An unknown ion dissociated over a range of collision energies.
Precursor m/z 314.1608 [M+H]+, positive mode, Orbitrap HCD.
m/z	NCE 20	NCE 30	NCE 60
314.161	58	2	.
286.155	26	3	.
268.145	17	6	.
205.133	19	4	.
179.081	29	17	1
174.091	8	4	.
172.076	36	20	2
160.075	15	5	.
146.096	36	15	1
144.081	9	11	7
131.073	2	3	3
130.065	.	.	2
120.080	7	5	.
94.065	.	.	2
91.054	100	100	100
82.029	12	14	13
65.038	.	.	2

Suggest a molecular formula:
C16H19N5O2
Which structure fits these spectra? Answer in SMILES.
Cn1cc(C(=O)NCC2CC(=O)N(Cc3ccccc3)C2)nn1
